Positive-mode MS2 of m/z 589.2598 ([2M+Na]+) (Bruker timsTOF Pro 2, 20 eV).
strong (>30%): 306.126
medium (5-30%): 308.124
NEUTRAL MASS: 283.1354
FORMULA: C13H21N3O2S
RDBE: 5
